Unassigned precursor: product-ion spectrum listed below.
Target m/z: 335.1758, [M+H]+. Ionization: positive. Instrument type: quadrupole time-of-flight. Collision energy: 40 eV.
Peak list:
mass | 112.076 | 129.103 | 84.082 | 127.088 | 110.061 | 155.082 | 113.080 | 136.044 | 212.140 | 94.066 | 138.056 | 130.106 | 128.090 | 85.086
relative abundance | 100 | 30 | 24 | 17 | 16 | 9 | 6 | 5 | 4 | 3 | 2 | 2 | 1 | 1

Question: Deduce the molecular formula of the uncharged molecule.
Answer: C13H26N4O4S
Question: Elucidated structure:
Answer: CCN(CCCNC(=O)N1CCC(C(N)=O)CC1)S(C)(=O)=O
